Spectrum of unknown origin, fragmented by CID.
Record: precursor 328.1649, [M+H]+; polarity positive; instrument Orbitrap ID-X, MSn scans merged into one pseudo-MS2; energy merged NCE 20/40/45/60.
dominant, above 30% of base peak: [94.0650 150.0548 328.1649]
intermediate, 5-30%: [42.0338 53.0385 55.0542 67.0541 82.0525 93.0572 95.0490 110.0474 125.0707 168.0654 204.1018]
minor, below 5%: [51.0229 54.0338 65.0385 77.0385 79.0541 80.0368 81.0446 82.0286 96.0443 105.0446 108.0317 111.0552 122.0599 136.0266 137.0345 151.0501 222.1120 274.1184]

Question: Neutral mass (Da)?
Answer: 327.1583
Question: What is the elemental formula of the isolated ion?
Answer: C18H22N3O3+
Question: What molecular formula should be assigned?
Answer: C18H21N3O3
Question: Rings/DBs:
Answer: 10
Question: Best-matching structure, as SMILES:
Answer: COc1ccc(NC(=O)c2c(C)cc(C)n(CC3CC3)c2=O)cn1
Question: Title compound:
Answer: 1-(cyclopropylmethyl)-N-(6-methoxypyridin-3-yl)-4,6-dimethyl-2-oxo-1,2-dihydropyridine-3-carboxamide
